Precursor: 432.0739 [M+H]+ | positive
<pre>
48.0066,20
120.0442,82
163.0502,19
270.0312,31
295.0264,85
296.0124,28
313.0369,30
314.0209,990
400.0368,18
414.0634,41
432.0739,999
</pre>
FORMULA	C19H12F3N5O2S
FRAGMENTS	414.0634 C19H11F3N5OS+, 313.0369 C12H8F3N4OS+, 295.0264 C12H6F3N4S+, 270.0312 C11H7F3N3S+, 120.0442 C7H6NO+
NEUTRAL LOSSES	H2O (water) to 414.0634
SMILES	O=C(NN=Cc1cccc(O)c1)c1cc2nc(-c3cccs3)cc(C(F)(F)F)n2n1
INSTRUMENT	Orbitrap ID-X
COLLISION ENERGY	20% (normalized)
